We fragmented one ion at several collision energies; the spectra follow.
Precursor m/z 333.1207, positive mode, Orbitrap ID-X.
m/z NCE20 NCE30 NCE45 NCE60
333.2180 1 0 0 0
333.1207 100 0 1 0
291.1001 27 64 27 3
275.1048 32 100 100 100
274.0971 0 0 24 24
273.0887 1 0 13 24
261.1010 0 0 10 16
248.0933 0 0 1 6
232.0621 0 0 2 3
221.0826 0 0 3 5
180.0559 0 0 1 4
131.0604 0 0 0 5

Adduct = [M+H]+
Formula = C16H12N8O
Smiles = Cc1nc2ccc(-n3c(-c4nonc4N)nc4cnccc43)cc2[nH]1
